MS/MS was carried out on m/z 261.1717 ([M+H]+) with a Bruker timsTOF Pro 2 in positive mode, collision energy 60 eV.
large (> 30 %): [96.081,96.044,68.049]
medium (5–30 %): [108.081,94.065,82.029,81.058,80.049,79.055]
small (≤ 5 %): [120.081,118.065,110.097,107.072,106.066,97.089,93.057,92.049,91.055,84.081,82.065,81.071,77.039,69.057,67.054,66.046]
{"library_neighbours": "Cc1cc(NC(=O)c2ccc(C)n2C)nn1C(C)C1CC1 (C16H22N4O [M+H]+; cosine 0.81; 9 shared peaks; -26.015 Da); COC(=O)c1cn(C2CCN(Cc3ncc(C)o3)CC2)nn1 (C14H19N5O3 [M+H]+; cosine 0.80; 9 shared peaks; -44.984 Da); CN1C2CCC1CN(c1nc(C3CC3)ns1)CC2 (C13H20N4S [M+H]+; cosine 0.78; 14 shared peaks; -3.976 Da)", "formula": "C14H20N4O", "fragments": "96.081 C6H10N+, 96.044 C5H6NO+, 68.049 C4H6N+", "smiles": "Cc1cnn(CC2CCCN2Cc2cc(C)no2)c1", "name": "3-methyl-5-({2-[(4-methyl-1H-pyrazol-1-yl)methyl]pyrrolidin-1-yl}methyl)-1,2-oxazole"}
